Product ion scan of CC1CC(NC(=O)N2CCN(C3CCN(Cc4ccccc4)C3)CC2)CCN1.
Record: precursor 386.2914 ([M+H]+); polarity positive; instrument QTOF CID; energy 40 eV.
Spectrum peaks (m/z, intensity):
141.103 100 C7H13N2O+
246.197 77 C15H24N3+
91.055 54 C7H7+
160.112 53 C11H14N+
98.097 31 C6H12N+
99.055 23 C4H7N2O+
218.165 15 C13H20N3+
120.081 11 C8H10N+
158.097 8 C11H12N+
127.111 7
134.097 4 C9H12N+
111.090 3 C6H11N2+
161.120 2 C11H15N+
131.086 2 C10H11+
127.120 2
CCS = 193.8
